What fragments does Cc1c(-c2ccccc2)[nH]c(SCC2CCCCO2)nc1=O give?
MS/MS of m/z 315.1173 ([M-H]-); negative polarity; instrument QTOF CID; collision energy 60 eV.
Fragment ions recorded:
[215.038, 28]; [215.029, 96] <C11H7N2OS->; [215.025, 31]; [185.073, 226] <C11H9N2O->; [183.057, 999] <C11H7N2O->
[131.053, 96] <C6H11OS->
